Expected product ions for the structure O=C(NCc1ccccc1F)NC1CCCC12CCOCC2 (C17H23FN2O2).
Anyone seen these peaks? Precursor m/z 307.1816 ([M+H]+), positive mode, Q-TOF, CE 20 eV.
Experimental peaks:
strong (>30%): 109.0454 [C7H6F+] 126.0721 [C7H9FN+] 156.1394 [C9H18NO+]
medium (5-30%): 95.0862 [C7H11+] 139.1130 [C9H15O+] 169.0783 [C8H10FN2O+] 182.1187 [C10H16NO2+] 307.1824 [C17H24FN2O2+]
weak (<5%): 121.1017 [C9H13+]
Collision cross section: 167.0
